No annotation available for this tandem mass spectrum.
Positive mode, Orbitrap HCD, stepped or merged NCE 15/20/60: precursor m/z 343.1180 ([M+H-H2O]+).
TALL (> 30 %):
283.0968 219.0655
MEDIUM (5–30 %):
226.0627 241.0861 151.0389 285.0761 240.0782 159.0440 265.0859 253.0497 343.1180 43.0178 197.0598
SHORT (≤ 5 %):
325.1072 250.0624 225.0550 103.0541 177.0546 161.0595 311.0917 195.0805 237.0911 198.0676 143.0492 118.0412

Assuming [M+H-H2O]+, subtracting the adduct gives 343.1180 + 17.0033 = 360.1213 Da for the neutral.
Even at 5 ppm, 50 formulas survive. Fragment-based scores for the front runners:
C12H20N6O5S -0.8 ppm, 82%
C19H20O7 +1.1 ppm, 100%
C14H21ClN4O5 +3.4 ppm, 91%
C13H21N4O6P +3.9 ppm, 96%
Final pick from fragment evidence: C19H20O7, at +1.1 ppm, RDBE 10.
My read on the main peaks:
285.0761 C16H13O5+, loss of C3H6O
283.0968 C17H15O4+, loss of C2H4O2
265.0859 C17H13O3+, loss of C2H6O3
241.0861 C15H13O3+, loss of C4H6O3
240.0782 C15H12O3+, loss of C4H7O3
226.0627 C14H10O3+, loss of C5H9O3
219.0655 C12H11O4+, loss of C7H8O2
159.0440 C10H7O2+, loss of C9H12O4
151.0389 C8H7O3+, loss of C11H12O3
Here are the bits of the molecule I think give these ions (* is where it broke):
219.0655 *C=CC(O)C1(*)Oc2cc(C)cc(O)c2C1=O
151.0389 *Oc1cc(C)cc(O)c1C(*)=O
Verdict: COC(=O)C1C(CC(C)=O)C=CC(O)C12Oc1cc(C)cc(O)c1C2=O (formula C19H20O7).
